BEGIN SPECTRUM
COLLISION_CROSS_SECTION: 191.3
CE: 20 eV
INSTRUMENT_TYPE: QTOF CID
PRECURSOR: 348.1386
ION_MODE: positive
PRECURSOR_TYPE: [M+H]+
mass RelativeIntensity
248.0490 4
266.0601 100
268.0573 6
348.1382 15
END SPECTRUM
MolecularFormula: C17H21N3O3S
Note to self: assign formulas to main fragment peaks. 266.0601 C11H12N3O3S+; 248.0490 C11H10N3O2S+
Any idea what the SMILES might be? CS(=O)(=O)c1ccc(C(=O)Nc2ccnn2C2CCCCC2)cc1
